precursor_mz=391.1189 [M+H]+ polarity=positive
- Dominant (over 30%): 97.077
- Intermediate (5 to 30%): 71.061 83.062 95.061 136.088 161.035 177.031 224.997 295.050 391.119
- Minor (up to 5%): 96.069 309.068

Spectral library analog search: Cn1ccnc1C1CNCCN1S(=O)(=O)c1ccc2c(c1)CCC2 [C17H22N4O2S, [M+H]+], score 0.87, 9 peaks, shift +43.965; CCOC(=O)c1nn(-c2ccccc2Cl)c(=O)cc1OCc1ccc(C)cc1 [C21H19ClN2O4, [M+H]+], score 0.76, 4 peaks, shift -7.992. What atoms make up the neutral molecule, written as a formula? C16H18N6O4S. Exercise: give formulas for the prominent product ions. 295.050 C11H11N4O4S+, 224.997 C8H5N2O4S+, 97.077 C5H9N2+. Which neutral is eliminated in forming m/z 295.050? C5H8N2. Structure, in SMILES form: Cn1ccnc1C1CNCCN1S(=O)(=O)c1ccc2[nH]c(=O)[nH]c(=O)c2c1. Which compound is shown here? 6-{[2-(1-methyl-1H-imidazol-2-yl)piperazin-1-yl]sulfonyl}-1,2,3,4-tetrahydroquinazoline-2,4-dione. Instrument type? Bruker timsTOF Pro 2. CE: 40 eV. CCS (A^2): 188.0.
